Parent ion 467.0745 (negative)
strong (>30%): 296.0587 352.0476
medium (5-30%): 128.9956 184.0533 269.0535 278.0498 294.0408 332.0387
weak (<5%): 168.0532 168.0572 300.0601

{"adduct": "[M+HCOO]-", "candidate_formulas": "C19H14ClF3N4O2 (+1.3 ppm), C12H24FN2O7PS2 (+3.9 ppm), C14H21ClF2O10 (-6.7 ppm); 290 CHNOPSFCl formulas within 10 ppm", "formula": "C19H14ClF3N4O2", "fragments": "296.0587 C16H11ClN3O-; 168.0572 C10H6N3-", "name": "1-[1-(4-chlorophenyl)-1H-1,3-benzodiazole-6-carbonyl]-3-(2,2,2-trifluoroethyl)imidazolidin-4-one", "smiles": "O=C1CN(C(=O)c2ccc3ncn(-c4ccc(Cl)cc4)c3c2)CN1CC(F)(F)F", "instrument": "Bruker timsTOF Pro 2", "collision_energy": "40 eV", "ccs": "200.5"}
